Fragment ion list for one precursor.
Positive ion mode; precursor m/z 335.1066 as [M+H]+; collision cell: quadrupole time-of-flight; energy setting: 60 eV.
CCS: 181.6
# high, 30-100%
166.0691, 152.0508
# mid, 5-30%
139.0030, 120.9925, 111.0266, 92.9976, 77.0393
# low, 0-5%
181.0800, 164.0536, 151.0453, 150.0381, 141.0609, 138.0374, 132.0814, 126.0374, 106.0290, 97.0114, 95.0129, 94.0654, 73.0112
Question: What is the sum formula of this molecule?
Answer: C16H18N2O4S
Question: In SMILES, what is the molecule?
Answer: CCc1nc2c(s1)C(N(C)C(=O)c1cc(C(=O)O)co1)CCC2
